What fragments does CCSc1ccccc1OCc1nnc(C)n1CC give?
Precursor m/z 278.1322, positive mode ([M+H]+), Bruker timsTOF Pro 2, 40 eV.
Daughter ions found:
abundant: 97.064, 124.087, 125.095. less abundant: 70.065, 98.071. low abundance: 96.056, 110.072, 120.057, 121.065, 153.037, 200.119, 232.091.
